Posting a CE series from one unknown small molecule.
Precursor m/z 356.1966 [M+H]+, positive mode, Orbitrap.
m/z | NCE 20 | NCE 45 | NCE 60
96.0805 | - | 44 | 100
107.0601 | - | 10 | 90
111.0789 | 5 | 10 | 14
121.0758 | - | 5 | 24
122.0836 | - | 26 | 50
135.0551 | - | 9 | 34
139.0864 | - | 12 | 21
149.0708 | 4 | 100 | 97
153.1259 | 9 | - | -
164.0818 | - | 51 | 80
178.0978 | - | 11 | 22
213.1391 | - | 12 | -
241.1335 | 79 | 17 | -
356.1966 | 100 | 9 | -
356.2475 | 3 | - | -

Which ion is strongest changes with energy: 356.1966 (C20H26N3O3+) at the low end, 96.0805 (C6H10N+) at the high end.
{"fragments": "241.1335 C15H17N2O+; 178.0978 C9H12N3O+; 164.0818 C8H10N3O+; 149.0708 C8H9N2O+; 135.0551 C7H7N2O+; 122.0836 C7H10N2+; 121.0758 C7H9N2+; 107.0601 C6H7N2+", "formula": "C20H25N3O3", "smiles": "COCC1(CNC(=O)c2cnccc2N(C)C)OCCc2ccccc21"}
